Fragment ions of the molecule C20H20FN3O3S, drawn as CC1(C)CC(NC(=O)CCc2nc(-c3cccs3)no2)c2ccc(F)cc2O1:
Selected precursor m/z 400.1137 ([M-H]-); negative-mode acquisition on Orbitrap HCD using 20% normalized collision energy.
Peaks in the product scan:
strong (>30%): 41.998 [CNO-] 344.051 [C16H11FN3O3S-] 400.114 [C20H19FN3O3S-]
medium (5-30%): 95.025 [C4H3N2O-] 138.036 [C7H5FNO-] 177.072 [C11H10FO-] 192.046 [C10H7FNO2-] 222.034 [C9H8N3O2S-] 249.104 301.045 316.097
weak (<5%): 205.007 [C9H5N2O2S-] 291.116
